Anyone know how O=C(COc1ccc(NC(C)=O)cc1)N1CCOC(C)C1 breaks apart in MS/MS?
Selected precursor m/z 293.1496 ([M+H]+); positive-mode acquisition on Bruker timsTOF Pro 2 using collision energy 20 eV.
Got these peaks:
293.150 (100, C15H21N2O4+), 102.092 (87, C5H12NO+), 164.071 (53, C9H10NO2+), 114.092 (35, C6H12NO+), 151.063 (24, C8H9NO2+), 275.139 (17, C15H19N2O3+), 143.094 (15, C7H13NO2+), 192.066 (11, C10H10NO3+), 122.061 (10, C7H8NO+), 128.071 (9, C6H10NO2+), 109.053 (8, C6H7NO+), 84.081 (7, C5H10N+)
Ion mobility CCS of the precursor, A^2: 176.1
